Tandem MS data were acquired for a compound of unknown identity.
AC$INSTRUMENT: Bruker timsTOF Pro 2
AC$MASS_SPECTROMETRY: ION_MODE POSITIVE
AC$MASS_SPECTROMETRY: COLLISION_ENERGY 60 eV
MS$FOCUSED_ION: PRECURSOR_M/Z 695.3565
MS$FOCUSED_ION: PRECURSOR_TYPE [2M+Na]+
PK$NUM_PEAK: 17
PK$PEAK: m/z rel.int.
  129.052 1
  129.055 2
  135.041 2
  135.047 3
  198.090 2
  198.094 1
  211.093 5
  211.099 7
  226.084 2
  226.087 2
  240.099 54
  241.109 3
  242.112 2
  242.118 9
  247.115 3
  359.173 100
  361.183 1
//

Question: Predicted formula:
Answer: C21H24N2O2
Question: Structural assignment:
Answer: O=C(CC1CCCO1)Nc1ccccc1CN1CCc2ccccc21
